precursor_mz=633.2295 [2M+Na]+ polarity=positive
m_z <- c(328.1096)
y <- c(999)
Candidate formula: C15H19N3O2S
MS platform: Bruker timsTOF Pro 2
Which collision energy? 20/40/60 eV combined
CCS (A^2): 250.2
